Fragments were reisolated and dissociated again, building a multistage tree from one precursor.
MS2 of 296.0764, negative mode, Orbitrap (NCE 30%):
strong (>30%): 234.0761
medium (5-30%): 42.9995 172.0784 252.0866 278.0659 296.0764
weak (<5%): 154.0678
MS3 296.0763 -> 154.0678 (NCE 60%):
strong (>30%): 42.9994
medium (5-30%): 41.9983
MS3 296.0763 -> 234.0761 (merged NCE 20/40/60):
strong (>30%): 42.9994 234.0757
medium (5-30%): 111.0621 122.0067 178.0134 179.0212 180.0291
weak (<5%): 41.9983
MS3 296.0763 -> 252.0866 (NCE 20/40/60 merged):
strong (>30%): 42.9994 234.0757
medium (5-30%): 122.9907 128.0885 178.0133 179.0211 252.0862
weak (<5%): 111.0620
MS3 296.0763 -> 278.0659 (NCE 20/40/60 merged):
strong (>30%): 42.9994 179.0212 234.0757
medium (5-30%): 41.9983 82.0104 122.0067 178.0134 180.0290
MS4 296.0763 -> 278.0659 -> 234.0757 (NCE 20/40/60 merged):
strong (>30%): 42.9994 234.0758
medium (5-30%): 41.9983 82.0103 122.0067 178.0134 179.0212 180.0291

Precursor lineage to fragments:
C12H15BNO5S- -(C6H6O2S)-> C6H9BNO3-
C12H15BNO5S- -(CH2O3)-> C11H13BNO2S-
C12H15BNO5S- -(CO2)-> C11H15BNO3S-
C12H15BNO5S- -(H2O)-> C12H13BNO4S- -(CO2)-> C11H13BNO2S-
{"adduct": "[M-H]-", "formula": "C12H16BNO5S", "name": "Vaborbactam", "smiles": "O=C(O)CC1CCC(NC(=O)Cc2cccs2)B(O)O1"}
